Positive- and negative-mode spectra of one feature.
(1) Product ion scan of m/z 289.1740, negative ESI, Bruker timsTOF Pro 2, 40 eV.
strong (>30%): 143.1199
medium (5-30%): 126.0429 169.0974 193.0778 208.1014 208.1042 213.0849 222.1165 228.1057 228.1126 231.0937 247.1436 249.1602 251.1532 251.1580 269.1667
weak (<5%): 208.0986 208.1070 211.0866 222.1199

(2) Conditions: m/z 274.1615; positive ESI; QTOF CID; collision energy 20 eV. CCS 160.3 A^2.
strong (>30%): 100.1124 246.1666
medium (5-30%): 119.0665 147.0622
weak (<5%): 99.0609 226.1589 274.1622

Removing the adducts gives 290.1813 from 289.1740 as [M-H]-, 290.1808 from 274.1615 as [M+H-NH3]+.
formula	C14H24F2N2O2
fragments	from the [M-H]- precursor, 249.1602 C14H21N2O2-; 208.1014 C11H13FN2O-; 169.0974 C8H13N2O2-; 143.1199 C7H15N2O-; 126.0429 C5H6N2O2-
smiles	CCC(NC(=O)C1CCC(F)(F)CC1)(C(N)=O)C(C)C
name	2-[(4,4-difluorocyclohexyl)formamido]-2-ethyl-3-methylbutanamide
